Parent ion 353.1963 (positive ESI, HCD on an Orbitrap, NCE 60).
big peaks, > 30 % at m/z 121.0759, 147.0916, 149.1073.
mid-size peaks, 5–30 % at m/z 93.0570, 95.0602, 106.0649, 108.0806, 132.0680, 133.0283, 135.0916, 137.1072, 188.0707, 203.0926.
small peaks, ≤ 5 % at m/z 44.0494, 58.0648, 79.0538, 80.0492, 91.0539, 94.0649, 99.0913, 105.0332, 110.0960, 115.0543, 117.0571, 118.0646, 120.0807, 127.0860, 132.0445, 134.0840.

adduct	[M+H]+
formula	C20H24N4O2
smiles	Cn1nc2c(c1CNC(=O)c1cccc(C(=O)NC3CC3)c1)CCCC2
